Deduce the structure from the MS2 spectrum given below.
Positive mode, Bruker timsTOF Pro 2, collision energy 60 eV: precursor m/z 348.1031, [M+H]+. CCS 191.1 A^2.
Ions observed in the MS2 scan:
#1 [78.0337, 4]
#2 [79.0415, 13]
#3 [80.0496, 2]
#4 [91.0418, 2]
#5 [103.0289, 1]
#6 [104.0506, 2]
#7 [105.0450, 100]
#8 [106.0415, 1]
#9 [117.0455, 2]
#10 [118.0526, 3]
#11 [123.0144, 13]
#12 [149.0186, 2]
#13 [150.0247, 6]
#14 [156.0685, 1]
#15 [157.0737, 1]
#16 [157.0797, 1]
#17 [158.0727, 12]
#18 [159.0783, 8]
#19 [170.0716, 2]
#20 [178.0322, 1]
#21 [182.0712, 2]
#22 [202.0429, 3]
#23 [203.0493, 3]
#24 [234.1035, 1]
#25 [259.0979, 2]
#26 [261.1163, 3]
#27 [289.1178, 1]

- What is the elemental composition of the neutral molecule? C17H13N7S
- In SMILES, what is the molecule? Cc1cc(Sc2nnc(-c3ccncc3)[nH]2)nc(-c2ccncc2)n1
